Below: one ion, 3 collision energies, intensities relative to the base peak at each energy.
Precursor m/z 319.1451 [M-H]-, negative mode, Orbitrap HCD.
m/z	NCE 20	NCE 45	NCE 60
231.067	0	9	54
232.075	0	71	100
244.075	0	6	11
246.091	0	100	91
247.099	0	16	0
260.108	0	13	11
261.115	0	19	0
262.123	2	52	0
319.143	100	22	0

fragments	262.123 C18H16NO-, 261.115 C18H15NO-, 260.108 C18H14NO-, 247.099 C17H13NO-, 246.091 C17H12NO-, 244.075 C17H10NO-, 232.075 C16H10NO-, 231.067 C16H9NO-
formula	C20H20N2O2
smiles	COc1cccc(-c2[nH]c3ccccc3c2C2CCC(=O)N2C)c1
